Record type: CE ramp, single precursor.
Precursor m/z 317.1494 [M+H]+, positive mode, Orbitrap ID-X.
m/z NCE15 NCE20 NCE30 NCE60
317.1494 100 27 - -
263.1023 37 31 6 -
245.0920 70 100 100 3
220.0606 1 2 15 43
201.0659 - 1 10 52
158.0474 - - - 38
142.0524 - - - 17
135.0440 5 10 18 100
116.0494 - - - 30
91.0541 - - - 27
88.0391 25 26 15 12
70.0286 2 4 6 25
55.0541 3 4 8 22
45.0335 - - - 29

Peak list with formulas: 263.1023 C13H15N2O4+, 245.0920 C13H13N2O3+, 201.0659 C11H9N2O2+, 158.0474 C9H6N2O+, 142.0524 C9H6N2+, 116.0494 C8H6N+, 91.0541 C7H7+, 88.0391 C3H6NO2+
Give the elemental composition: C17H20N2O4
Structure, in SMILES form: COc1ccccc1-c1cc(C(=O)N2CCOCCC2C)no1
